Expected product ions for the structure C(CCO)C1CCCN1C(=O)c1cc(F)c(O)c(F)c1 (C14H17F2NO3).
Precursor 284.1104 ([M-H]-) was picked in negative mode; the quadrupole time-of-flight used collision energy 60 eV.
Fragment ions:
# +++ 30-100%
128.0079 [C6H2F2O-]
# ++ 5-30%
80.0068 [C5HF-]; 89.0039; 100.0133 [C5H2F2-]; 108.0018 [C6HFO-]
# + 0-5%
109.0103; 142.0239 [C7H4F2O-]; 154.0106 [C7H2F2NO-]
Ion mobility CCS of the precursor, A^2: 167.9
